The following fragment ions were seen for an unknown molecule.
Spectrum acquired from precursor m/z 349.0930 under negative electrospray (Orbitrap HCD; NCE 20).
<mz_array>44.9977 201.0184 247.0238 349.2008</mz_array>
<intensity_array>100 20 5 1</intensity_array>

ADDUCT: [M+HCOO]-
PRECURSOR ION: C17H17O8-
FORMULA: C16H16O6
NP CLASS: Shikimates and Phenylpropanoids / Coumarins / Furocoumarins
NAME: Oxypeucedanin
SMILES: CC(C)(O)C(O)COc1c2ccoc2cc2oc(=O)ccc12
